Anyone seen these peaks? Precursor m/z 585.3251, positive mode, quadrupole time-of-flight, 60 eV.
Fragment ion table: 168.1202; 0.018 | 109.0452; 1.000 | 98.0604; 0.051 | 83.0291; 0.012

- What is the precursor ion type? [2M+H]+
- Give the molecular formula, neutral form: C16H21FN2O2
- What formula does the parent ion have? C32H43F2N4O4+
- Which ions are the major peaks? 109.0452 C7H6F+, 98.0604 C5H8NO+
- Hydrogen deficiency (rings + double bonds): 7
- Proposed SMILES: CC(C)N(Cc1ccc(F)cc1)C(=O)C1CCCC(=O)N1
